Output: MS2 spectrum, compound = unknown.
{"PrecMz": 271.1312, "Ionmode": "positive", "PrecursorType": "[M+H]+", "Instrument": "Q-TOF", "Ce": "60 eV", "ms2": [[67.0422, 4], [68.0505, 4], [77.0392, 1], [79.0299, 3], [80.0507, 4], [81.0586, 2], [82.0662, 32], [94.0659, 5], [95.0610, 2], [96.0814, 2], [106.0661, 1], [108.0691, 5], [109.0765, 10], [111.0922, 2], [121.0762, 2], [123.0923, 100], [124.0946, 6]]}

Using [M+H]+, the arithmetic 271.1312 - 1.0073 gives 270.1239 Da for M.
Mass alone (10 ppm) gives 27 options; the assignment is C13H14N6O, error +3.8 ppm, RDBE 10.
Main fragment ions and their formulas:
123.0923 C7H11N2+, loss of C6H4N4O
109.0765 C6H9N2+, loss of C7H6N4O
108.0691 C6H8N2+, loss of C7H7N4O
94.0659 C6H8N+, loss of C7H7N5O
80.0507 C5H6N+, loss of C8H9N5O
79.0299 C4H3N2+, loss of C9H12N4O
Structural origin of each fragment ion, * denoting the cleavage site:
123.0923 *Cc1c(C)nn(C)c1C
109.0765 *c1c(C)nn(C)c1C
108.0691 *c1c(C)nn(C)c1C
79.0299 *c1cnccn1
Spectrum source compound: Cc1nn(C)c(C)c1Cc1nc(-c2cnccn2)no1, C13H14N6O.
